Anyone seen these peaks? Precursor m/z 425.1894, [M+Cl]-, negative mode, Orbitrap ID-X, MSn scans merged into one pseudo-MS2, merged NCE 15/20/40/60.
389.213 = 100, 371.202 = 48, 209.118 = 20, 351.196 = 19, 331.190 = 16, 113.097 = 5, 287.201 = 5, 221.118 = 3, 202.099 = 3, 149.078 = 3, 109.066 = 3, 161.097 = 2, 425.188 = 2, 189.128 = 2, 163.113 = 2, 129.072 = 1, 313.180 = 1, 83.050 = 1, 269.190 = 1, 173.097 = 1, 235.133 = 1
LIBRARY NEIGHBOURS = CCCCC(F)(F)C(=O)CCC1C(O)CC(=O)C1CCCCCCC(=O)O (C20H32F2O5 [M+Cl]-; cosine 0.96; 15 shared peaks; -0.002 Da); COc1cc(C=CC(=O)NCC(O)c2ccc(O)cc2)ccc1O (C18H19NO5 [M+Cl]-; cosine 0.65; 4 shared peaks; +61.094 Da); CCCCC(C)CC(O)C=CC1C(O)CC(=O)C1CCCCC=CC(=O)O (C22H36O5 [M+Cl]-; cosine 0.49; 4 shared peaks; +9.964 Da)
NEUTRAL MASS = 390.2218
CANDIDATE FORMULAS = C15H33ClF2N4O3 (-2.4 ppm), C21H31ClN4O (+3.5 ppm), C14H25F3N10 (-4.0 ppm), C20H32F2O5 (-4.6 ppm); 31 CHNOPSFCl formulas within 5 ppm
FORMULA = C20H32F2O5
FRAGMENTS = 389.213 C20H31F2O5-; 371.202 C20H29F2O4-; 351.196 C20H28FO4-; 331.190 C20H27O4-; 209.118 C12H17O3-
SMILES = CCCCC(F)(F)C1(O)CCC2C(CC(=O)C2CCCCCCC(=O)O)O1
NAME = Lubiprostone
